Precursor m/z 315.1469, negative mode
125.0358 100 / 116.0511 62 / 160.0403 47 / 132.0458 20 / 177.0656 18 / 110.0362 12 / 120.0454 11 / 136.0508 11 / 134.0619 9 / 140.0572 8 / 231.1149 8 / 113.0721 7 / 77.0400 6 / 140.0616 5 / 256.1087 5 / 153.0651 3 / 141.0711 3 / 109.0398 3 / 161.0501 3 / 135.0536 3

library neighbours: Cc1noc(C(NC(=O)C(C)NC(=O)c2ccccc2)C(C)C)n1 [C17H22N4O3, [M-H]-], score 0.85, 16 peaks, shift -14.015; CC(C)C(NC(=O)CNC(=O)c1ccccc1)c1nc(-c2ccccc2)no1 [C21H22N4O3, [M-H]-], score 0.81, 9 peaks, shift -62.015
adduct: [M-H]-
formula: C16H20N4O3
smiles: Cc1noc(C(NC(=O)CNC(=O)c2ccccc2)C(C)C)n1
instrument: Bruker timsTOF Pro 2
collision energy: 40 eV
ccs: 180.3
